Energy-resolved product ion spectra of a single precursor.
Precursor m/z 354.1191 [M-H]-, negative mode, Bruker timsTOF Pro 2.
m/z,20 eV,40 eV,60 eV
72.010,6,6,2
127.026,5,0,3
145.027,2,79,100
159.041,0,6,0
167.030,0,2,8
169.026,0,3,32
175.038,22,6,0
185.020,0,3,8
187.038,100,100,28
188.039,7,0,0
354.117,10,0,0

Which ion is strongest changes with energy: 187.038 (C9H6F3O-) at the low end, 145.027 (C7H4F3-) at the high end.
Q: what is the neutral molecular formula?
C15H16F3N5O2
SMILES:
CC1COC(c2cccc(C(F)(F)F)c2)CN1C(=O)Cn1cnnn1
Compound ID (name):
1-{5-methyl-2-[3-(trifluoromethyl)phenyl]morpholin-4-yl}-2-(1H-1,2,3,4-tetrazol-1-yl)ethan-1-one
